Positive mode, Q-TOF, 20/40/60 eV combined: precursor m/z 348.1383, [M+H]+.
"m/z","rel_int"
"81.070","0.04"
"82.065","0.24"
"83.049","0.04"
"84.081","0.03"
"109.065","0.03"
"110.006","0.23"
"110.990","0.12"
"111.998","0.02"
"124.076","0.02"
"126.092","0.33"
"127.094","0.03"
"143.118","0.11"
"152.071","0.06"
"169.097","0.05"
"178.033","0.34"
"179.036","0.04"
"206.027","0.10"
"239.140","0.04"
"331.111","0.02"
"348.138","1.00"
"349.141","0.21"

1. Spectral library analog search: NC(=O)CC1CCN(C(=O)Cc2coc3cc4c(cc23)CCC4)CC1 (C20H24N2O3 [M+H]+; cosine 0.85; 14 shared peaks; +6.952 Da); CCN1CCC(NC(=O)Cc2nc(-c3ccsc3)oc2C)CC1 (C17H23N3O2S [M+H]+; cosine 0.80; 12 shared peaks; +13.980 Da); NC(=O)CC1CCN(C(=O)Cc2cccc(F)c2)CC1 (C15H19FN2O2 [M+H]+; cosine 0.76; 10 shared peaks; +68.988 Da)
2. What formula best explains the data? C17H21N3O3S
3. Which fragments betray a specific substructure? 84.081 = tetrahydropyridinium (piperidine type)
4. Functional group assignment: amide; piperidine; thiophene
5. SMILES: C(C(N)=O)C1CCN(C(=O)Cc2nc(-c3ccsc3)oc2C)CC1
